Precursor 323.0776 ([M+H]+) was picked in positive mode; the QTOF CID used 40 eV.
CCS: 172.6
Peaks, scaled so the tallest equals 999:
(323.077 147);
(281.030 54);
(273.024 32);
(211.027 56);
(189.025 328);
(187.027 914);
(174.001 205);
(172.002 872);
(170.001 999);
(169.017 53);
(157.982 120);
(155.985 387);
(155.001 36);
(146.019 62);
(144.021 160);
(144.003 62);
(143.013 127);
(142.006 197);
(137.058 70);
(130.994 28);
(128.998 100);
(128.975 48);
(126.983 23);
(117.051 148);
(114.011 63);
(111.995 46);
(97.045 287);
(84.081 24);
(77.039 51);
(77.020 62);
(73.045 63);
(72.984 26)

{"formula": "C13H14ClF3N2O2", "precursor_ion": "C13H15ClF3N2O2+", "smiles": "COc1ncc(C(=O)NC(C)(C2CC2)C(F)(F)F)cc1Cl"}
